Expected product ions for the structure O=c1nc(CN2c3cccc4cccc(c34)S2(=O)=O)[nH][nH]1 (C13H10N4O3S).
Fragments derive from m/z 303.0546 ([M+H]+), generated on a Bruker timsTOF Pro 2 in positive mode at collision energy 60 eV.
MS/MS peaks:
77.039/4 = C6H5+; 98.035/17 = C3H4N3O+
99.043/9; 115.055/100
126.045/3; 127.055/54 = C10H7+
140.050/12 = C10H6N+; 141.058/3 = C10H7N+
142.065/4 = C10H8N+; 152.049/5 = C11H6N+
154.065/19 = C11H8N+; 168.069/3
169.075/3; 172.022/6 = C10H6NS+
173.029/6 = C10H7NS+; 179.059/2
CCS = 167.7
